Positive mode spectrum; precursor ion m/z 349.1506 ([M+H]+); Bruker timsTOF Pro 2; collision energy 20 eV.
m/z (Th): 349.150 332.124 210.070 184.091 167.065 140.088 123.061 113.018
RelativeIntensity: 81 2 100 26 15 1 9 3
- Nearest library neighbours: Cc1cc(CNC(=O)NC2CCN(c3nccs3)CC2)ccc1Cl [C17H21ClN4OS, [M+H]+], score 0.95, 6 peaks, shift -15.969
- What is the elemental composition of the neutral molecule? C17H21FN4OS
- Precursor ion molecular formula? C17H22FN4OS+
- Product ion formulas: 210.070 C9H12N3OS+; 123.061 C8H8F+
- Name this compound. 3-[(3-fluoro-4-methylphenyl)methyl]-1-[1-(1,3-thiazol-2-yl)piperidin-4-yl]urea
- Structure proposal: Cc1ccc(CNC(=O)NC2CCN(c3nccs3)CC2)cc1F
